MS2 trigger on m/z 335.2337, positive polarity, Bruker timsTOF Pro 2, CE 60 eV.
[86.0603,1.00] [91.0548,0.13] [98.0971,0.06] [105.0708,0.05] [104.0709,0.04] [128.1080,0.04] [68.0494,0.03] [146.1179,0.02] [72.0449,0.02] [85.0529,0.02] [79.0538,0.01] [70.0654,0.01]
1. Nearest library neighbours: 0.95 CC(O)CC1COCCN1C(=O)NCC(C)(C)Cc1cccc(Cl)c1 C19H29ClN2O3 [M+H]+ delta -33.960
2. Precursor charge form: [M+H]+
3. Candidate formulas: C19H30N2O3 (+2.3 ppm), C18H35ClO3 (-3.1 ppm), C13H31N6O2P (+5.4 ppm), C12H27FN8O2 (+7.0 ppm), C24H30O (-9.7 ppm); 16 CHNOPSFCl formulas within 10 ppm
4. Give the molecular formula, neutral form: C19H30N2O3
5. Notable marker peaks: 91.0548 = benzyl/tropylium
6. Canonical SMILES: CC(O)CC1COCCN1C(=O)NCC(C)(C)Cc1ccccc1
